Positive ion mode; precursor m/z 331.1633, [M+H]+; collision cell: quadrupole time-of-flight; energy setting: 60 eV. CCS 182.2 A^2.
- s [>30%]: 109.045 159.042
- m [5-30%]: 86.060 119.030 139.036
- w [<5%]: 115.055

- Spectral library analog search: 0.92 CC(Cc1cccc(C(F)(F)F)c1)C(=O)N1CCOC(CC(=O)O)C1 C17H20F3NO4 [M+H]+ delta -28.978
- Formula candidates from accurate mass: C16H21F3N2O2 (+1.5 ppm), C9H24FN6O4P (-6.2 ppm), C10H24ClFN6O3 (-6.7 ppm), C15H27N2O2PS (+8.9 ppm); 45 CHNOPSFCl formulas within 10 ppm
- Best-fit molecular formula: C16H21F3N2O2
- Compound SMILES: FC(F)(F)c1cccc(C(CCC)NC(=O)C2CNCCO2)c1
